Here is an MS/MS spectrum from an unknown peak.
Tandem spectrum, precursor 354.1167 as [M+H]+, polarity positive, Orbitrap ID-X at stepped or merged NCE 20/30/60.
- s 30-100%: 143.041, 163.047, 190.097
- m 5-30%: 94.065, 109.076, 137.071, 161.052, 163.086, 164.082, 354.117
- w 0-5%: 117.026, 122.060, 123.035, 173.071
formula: C15H14F3N5O2
smiles: Cc1ccc(-c2noc(C(C)n3ccc(C(F)(F)F)n3)n2)c(=O)n1C
